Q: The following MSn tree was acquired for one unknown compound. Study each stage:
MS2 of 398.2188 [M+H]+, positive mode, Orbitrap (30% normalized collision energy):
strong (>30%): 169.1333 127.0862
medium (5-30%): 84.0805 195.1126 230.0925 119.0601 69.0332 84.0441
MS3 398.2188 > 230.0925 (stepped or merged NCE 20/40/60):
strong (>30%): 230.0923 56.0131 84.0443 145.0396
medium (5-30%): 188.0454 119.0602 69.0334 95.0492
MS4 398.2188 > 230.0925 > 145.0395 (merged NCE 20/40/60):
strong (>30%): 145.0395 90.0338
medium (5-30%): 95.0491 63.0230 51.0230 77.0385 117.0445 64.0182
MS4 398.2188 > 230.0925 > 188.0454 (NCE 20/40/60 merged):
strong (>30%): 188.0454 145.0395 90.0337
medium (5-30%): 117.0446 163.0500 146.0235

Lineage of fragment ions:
C21H28N5O3+ -(C9H16N2O)-> C12H12N3O2+ -(C4H7NO)-> C8H5N2O+
C21H28N5O3+ -(C9H16N2O)-> C12H12N3O2+ -(C3H6)-> C9H6N3O2+
{"formula": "C21H27N5O3", "smiles": "CC(CNC(=O)N1CCC(NC(=O)C2CC2)CC1)c1nc(-c2ccccc2)no1"}
